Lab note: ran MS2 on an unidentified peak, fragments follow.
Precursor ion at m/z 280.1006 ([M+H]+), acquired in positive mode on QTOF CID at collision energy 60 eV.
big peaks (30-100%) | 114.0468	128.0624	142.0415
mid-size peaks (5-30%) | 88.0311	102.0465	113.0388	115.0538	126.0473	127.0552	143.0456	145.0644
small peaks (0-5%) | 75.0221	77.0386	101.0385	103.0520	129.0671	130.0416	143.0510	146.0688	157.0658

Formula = C14H17NO3S
Groups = methoxy, sulfonamide, benzene ring
Smiles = COc1ccc2cc(S(=O)(=O)NC(C)C)ccc2c1
